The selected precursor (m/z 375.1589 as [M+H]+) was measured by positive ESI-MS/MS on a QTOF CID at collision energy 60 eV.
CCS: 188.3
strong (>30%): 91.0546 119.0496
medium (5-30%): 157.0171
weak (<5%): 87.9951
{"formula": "C19H23ClN4O2", "smiles": "Cc1cccc(C(=O)N2CCCN(C(=O)c3nn(C)c(C)c3Cl)CC2)c1"}
